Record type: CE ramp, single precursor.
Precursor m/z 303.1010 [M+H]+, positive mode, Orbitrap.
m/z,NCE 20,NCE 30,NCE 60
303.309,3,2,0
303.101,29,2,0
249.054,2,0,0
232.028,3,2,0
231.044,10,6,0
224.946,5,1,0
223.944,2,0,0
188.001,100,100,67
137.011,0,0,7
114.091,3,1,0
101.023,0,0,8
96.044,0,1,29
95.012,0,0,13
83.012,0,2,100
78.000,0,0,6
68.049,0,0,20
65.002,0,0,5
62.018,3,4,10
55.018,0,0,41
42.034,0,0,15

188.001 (C6H6NO4S+) is most intense at low collision energy but is overtaken by 83.012 (C4H3O2+) at high collision energy.
1. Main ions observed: 231.044 C8H11N2O4S+; 188.001 C6H6NO4S+; 96.044 C5H6NO+; 95.012 C5H3O2+; 83.012 C4H3O2+; 68.049 C4H6N+; 55.018 C3H3O+; 42.034 C2H4N+
2. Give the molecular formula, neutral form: C12H18N2O5S
3. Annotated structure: CCC1COCCN1C(=O)c1coc(S(=O)(=O)NC)c1
